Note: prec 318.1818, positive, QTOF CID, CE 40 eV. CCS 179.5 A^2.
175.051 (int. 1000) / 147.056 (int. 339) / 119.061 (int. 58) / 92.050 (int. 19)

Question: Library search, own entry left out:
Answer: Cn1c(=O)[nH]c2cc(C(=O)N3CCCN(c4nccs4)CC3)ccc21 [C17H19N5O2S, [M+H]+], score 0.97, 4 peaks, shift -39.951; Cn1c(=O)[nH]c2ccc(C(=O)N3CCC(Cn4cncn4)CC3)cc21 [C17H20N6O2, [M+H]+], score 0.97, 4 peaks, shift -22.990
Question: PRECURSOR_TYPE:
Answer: [M+H]+
Question: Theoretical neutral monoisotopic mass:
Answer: 317.1739
Question: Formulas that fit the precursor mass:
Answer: C14H24FN3O4 (-1.8 ppm), C17H23N3O3 (+1.8 ppm), C14H27ClF3NO (+3.8 ppm), C12H21F2N7O (-9.6 ppm); 22 CHNOPSFCl formulas within 10 ppm
Question: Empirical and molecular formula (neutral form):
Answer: C17H23N3O3
Question: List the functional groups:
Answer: amide; benzene ring; morpholine; imidazole
Question: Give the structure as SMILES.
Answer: c1(=O)[nH]c2cc(C(=O)N3CCOCC3CC(C)C)ccc2n1C
Question: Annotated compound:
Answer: 1-methyl-5-[(3S)-3-(2-methylpropyl)morpholine-4-carbonyl]-2,3-dihydro-1H-1,3-benzodiazol-2-one
